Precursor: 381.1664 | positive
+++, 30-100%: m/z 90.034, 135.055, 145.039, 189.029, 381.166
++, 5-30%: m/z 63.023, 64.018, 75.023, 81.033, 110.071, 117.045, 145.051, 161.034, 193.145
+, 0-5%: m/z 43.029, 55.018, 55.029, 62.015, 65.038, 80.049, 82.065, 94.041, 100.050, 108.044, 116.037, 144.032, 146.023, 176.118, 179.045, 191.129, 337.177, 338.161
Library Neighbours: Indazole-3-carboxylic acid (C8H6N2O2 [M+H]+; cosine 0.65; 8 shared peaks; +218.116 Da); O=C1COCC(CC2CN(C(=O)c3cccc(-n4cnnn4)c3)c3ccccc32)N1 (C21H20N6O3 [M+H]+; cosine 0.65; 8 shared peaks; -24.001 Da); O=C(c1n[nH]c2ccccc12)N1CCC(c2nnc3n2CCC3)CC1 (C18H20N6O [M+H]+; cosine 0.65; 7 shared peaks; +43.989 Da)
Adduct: [M+H]+
Candidate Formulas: C19H20N6O3 (-1.5 ppm), C14H28F4N2OS2 (+3.2 ppm), C16H21FN6O4 (-4.5 ppm); 55 CHNOPSFCl formulas within 5 ppm
Formula: C19H20N6O3
Fragments: 189.029 C9H5N2O3+; 145.039 C8H5N2O+; 90.034 C6H4N+
Smiles: C1CCc2nnc(C3CCN(C(=O)c4cccc(-c5noc(=O)[nH]5)c4)CC3)n21
Instrument: Orbitrap ID-X, MSn scans merged into one pseudo-MS2
Collision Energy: NCE 20/40/45/60 merged
